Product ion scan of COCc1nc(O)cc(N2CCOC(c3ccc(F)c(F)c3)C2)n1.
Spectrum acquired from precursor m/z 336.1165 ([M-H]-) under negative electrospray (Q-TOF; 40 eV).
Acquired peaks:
{"mass": [194.093, 180.078, 155.032, 155.047, 178.062, 318.107, 249.085, 290.076, 109.041, 164.083, 164.047, 168.077], "rel_int": [100, 77, 39, 28, 27, 22, 20, 15, 15, 15, 15, 14]}
